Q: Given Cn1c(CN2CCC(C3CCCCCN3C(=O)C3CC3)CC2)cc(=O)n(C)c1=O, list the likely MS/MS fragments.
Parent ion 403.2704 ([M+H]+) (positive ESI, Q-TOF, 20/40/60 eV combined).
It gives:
69.0335; 4% <C4H5O+> | 98.0966; 8% <C6H12N+> | 139.0869; 6% | 152.1441; 6% <C10H18N+> | 153.0665; 5% <C7H9N2O2+> | 164.1440; 6% <C11H18N+> | 166.1596; 5% <C11H20N+> | 178.1594; 2% <C12H20N+> | 182.0931; 4% <C8H12N3O2+> | 194.0931; 9% <C9H12N3O2+> | 195.1864; 11% <C12H23N2+> | 220.1699; 3% <C14H22NO+> | 263.2120; 12% <C16H27N2O+> | 318.2179; 4% <C18H28N3O2+> | 335.2443; 30% <C18H31N4O2+> | 403.2709; 100% <C22H35N4O3+>
